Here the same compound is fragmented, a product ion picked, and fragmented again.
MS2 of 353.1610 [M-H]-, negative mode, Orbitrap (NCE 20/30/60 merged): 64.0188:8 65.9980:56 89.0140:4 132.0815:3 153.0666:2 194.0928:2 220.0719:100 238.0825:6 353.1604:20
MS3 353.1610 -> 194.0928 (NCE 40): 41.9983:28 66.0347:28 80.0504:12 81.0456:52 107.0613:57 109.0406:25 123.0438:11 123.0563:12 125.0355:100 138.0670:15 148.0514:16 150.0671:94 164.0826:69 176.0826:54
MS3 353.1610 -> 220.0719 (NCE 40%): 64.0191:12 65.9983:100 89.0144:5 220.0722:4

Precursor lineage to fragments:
C19H21N4O3- -(C10H9NO)-> C9H12N3O2-
C19H21N4O3- -(C9H11N)-> C10H10N3O3-
FORMULA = C19H22N4O3
CLASS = Indoles and derivatives
SMILES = CC1Cc2ccccc2N1C(=O)Cc1nc(=O)cc(N2CCOCC2)[nH]1
